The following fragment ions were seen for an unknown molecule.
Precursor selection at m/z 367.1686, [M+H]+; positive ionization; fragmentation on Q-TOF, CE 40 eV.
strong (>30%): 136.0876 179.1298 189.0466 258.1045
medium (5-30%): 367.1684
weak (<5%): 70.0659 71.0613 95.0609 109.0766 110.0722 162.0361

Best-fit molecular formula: C19H19FN6O
In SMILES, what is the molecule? Cc1nccc(N2CCN(C(=O)c3c[nH]nc3-c3ccccc3F)CC2)n1
Proposed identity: 4-{4-[3-(2-fluorophenyl)-1H-pyrazole-4-carbonyl]piperazin-1-yl}-2-methylpyrimidine
